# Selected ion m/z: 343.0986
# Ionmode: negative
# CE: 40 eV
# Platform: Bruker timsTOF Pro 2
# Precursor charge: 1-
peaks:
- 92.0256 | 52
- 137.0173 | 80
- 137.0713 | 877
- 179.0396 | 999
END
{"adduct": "[M-H]-", "formula": "C15H16N6O2S", "fragments": "179.0396 C7H7N4S-, 137.0713 C7H9N2O-", "smiles": "Cc1nn(C)c(=O)c(C(=O)Nc2nc(-c3cnn(C)c3)cs2)c1C"}
